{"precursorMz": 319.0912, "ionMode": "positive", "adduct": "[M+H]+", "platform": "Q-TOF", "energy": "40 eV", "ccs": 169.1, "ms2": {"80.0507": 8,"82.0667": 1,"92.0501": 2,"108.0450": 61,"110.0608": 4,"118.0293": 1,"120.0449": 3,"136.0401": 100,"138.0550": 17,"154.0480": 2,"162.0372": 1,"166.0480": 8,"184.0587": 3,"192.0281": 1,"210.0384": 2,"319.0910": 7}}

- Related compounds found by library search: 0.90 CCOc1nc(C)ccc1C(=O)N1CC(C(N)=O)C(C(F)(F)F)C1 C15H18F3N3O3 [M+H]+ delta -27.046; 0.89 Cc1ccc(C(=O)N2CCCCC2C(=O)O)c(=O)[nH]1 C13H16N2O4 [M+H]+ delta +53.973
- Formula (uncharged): C13H13F3N2O4
- Which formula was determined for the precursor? C13H14F3N2O4+
- Inferred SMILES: Cc1cc(=O)[nH]cc1C(=O)N1CC(C(=O)O)C(C(F)(F)F)C1
